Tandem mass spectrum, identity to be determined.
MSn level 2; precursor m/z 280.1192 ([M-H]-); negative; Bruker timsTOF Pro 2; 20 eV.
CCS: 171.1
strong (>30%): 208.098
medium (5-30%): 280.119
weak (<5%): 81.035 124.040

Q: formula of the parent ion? C14H18NO5-. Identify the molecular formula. C14H19NO5. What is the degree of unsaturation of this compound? 6. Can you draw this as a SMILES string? Cc1cc(C(=O)N(CCC(=O)O)CC2CCCO2)co1. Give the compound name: 3-[1-(5-methylfuran-3-yl)-N-[(oxolan-2-yl)methyl]formamido]propanoic acid.
